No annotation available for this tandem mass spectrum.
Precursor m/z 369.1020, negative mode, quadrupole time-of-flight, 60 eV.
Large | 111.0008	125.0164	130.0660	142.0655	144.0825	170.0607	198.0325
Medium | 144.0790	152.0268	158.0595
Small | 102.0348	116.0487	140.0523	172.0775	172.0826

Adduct [M-H]- -> M = 369.1020 + 1.0073 = 370.1093 Da
Elemental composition C20H19ClN2O3 (+2.3 ppm, RDBE 12), picked from 126 formulas within 10 ppm.
Fragment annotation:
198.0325 C9H9ClNO2-, loss of C11H9NO
170.0607 C11H8NO-, loss of C9H10ClNO2
144.0825 C10H10N-, loss of C10H8ClNO3
142.0655 C10H8N-, loss of C10H10ClNO3
130.0660 C9H8N-, loss of C11H10ClNO3
125.0164 C7H6Cl-, loss of C13H12N2O3
111.0008 C6H4Cl-, loss of C14H14N2O3
Matched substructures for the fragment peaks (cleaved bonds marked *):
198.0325 *N(CC(=O)O)Cc1ccc(Cl)cc1
170.0607 *C(=O)Cc1c[nH]c2cccc(C)c12
144.0825 *Cc1c[nH]c2cccc(C)c12
142.0655 *Cc1c[nH]c2cccc(C)c12
Candidate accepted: C(C(=O)O)N(Cc1ccc(Cl)cc1)C(=O)Cc1c[nH]c2cccc(C)c12, C20H19ClN2O3.
Similar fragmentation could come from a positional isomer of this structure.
